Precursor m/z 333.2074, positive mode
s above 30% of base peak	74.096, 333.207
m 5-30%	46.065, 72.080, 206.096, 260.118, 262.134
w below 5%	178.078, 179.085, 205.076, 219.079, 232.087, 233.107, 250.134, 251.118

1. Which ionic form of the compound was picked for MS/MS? [M+H]+
2. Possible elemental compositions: C21H24N4 (+0.1 ppm), C8H23F3N10O (-2.2 ppm), C18H25FN4O (-3.4 ppm); 11 CHNOPSFCl formulas within 5 ppm
3. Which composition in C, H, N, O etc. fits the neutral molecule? C21H24N4
4. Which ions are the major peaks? 262.134 C17H16N3+, 260.118 C17H14N3+, 206.096 C15H12N+, 74.096 C4H12N+, 72.080 C4H10N+, 46.065 C2H8N+
5. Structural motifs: nitrile; benzene ring; pyridine
6. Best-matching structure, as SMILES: CCN(C=Nc1nc2c(c(-c3ccccc3)c1C#N)CCCC2)CC
7. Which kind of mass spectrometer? Orbitrap ID-X, MSn scans merged into one pseudo-MS2
8. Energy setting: merged NCE 20/40/45/60
